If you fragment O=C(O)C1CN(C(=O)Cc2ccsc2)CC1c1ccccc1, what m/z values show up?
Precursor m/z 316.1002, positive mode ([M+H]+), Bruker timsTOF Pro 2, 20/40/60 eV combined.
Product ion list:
strong (>30%): 97.0114 [C5H5S+] 174.0919 [C11H12NO+] 192.1023 [C11H14NO2+] 316.1003 [C17H18NO3S+]
medium (5-30%): 117.0705 [C9H9+] 127.0548 [C10H7+] 128.0624 [C10H8+] 129.0707 [C10H9+] 145.0655 [C10H9O+] 146.0969 [C10H12N+] 298.0902 [C17H16NO2S+]
weak (<5%): 91.0545 [C7H7+] 115.0555 [C9H7+] 120.0814 [C8H10N+] 132.0812 [C9H10N+] 157.0654 [C11H9O+]
